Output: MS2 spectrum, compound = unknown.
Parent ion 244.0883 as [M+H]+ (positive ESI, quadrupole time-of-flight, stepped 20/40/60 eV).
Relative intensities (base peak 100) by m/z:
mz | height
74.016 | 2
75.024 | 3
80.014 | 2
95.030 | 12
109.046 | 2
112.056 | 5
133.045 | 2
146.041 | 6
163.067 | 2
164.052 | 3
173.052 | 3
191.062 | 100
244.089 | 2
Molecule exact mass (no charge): 243.0808
Main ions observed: 191.062 C10H8FN2O+; 95.030 C6H4F+
Determine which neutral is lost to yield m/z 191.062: C3H3N
What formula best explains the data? C13H10FN3O
Count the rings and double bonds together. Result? 10
Report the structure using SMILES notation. C(C#N)Cn1nc(-c2ccc(F)cc2)ccc1=O
Compound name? 3-[3-(4-fluorophenyl)-6-oxo-1,6-dihydropyridazin-1-yl]propanenitrile
